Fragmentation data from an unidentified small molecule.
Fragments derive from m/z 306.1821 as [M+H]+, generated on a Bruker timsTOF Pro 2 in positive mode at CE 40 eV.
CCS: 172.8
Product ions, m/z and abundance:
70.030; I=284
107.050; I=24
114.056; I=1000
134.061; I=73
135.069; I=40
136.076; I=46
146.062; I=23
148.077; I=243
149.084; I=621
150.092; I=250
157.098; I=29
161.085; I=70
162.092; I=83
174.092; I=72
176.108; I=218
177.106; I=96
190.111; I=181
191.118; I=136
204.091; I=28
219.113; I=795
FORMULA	C16H23N3O3
NAME	4-[4-(3-methoxyphenyl)piperazine-1-carbonyl]morpholine
SMILES	COc1cccc(N2CCN(C(=O)N3CCOCC3)CC2)c1
